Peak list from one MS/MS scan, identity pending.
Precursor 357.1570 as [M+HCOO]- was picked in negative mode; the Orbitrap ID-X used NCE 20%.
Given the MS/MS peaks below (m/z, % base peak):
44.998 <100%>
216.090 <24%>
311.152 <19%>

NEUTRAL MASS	312.1586
PRECURSOR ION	C18H21N4O4-
FORMULA	C17H20N4O2
SMILES	CC(=O)Nc1c(OCc2cncn2C)n(C)c2c(C)cccc12
